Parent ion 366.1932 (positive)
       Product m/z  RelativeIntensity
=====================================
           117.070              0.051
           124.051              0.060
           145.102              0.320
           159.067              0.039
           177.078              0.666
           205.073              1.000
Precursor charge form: [M+H]+. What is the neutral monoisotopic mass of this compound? 365.1852. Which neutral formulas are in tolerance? C12H25ClFN9O (+1.3 ppm), C20H23N5O2 (+2.0 ppm), C14H25F2N5O4 (-4.2 ppm), C15H29FN3O4P (-5.6 ppm), C13H28FN7S2 (+7.6 ppm); 41 CHNOPSFCl formulas within 10 ppm. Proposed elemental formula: C20H23N5O2. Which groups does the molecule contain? amide; benzene ring; pyrazole; pyrimidine. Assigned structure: Cn1ncc2c(=O)[nH]c(CCC(=O)NCC3CCCc4ccccc43)nc21. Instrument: Bruker timsTOF Pro 2. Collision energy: 40 eV. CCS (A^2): 188.2.
